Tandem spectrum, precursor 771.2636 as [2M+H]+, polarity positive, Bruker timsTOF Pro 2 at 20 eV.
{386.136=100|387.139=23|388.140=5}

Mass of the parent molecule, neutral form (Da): 385.1274
Chemical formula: C19H19N3O6
Determine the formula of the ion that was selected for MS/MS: C38H39N6O12+
